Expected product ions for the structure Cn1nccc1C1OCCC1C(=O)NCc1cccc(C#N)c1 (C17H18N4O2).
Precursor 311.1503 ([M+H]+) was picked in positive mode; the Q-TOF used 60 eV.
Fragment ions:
135.092 (2), 123.092 (4), 122.084 (6), 121.076 (9), 120.067 (2), 119.061 (3), 116.050 (100), 107.061 (7), 106.065 (4), 95.061 (15), 94.065 (7), 93.057 (5), 90.034 (2), 89.039 (40), 83.060 (11), 80.049 (4)
Ion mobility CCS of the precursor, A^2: 165.6
